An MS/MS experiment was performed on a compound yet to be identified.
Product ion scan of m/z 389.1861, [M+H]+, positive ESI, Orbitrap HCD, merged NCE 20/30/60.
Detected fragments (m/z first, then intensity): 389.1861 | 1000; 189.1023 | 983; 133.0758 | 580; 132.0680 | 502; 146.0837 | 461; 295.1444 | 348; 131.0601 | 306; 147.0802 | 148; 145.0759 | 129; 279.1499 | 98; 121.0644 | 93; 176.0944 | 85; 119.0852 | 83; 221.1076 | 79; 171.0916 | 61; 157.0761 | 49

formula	C24H24N2O3
smiles	O(Cc1nc2ccccc2n1CC(O)COc1ccc(C)cc1)c1ccccc1
